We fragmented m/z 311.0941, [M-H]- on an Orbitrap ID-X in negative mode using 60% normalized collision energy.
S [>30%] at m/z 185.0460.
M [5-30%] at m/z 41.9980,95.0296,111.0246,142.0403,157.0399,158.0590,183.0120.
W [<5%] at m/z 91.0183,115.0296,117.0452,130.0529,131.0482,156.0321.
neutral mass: 312.1023
precursor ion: C16H12FN4O2-
fragments: 185.0460 C9H5N4O-; 158.0590 C8H6N4-; 142.0403 C8H4N3-; 111.0246 C6H4FO-; 95.0296 C6H4F-
diagnostic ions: 41.9980 = cyanate
formula: C16H13FN4O2
rdbe: 12
groups: amide, methoxy, benzene ring, aryl fluoride
smiles: COc1ccc(F)cc1C(=O)Nc1cccc(-c2ncn[nH]2)c1
